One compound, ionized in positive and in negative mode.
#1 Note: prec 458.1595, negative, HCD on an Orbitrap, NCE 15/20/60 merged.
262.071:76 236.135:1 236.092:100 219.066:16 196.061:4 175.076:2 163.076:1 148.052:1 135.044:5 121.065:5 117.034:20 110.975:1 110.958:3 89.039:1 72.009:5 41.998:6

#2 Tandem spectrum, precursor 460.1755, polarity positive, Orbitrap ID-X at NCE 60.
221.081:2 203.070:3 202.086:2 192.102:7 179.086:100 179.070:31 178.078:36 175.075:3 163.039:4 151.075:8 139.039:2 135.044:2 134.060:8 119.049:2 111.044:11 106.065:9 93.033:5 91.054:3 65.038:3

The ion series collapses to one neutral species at 459.1668 from 458.1595 as [M-H]-, 459.1682 from 460.1755 as [M+H]+.
Formula: C27H25NO6
Fragments: from the [M+H]+ precursor, 179.086 C14H11+, 179.070 C10H11O3+, 178.078 C14H10+, 151.075 C9H11O2+, 134.060 C8H8NO+
Smiles: CC1(C)Oc2ccc(CC(NC(=O)OCC3c4ccccc4-c4ccccc43)C(=O)O)cc2O1
Name: Fmoc-DOPA(acetonide)-OH
